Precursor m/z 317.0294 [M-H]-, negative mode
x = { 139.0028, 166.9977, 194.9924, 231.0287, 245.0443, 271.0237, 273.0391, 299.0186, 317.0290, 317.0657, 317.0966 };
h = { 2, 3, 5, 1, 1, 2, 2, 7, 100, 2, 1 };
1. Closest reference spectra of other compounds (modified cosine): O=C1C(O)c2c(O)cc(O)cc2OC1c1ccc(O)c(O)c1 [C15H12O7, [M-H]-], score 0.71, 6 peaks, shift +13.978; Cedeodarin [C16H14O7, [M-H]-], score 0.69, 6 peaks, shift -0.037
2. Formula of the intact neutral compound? C15H10O8
3. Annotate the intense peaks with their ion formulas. 299.0186 C15H7O7-
4. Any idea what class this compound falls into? Phenylpropanoids and polyketides > Flavonoids
5. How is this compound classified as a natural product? Shikimates and Phenylpropanoids > Flavonoids > Flavonols
6. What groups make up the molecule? phenol; benzene ring
7. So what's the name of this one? Gossypetin
8. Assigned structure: O=c1c(O)c(-c2ccc(O)c(O)c2)oc2c(O)c(O)cc(O)c12
9. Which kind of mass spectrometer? Orbitrap ID-X
10. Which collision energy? NCE 20
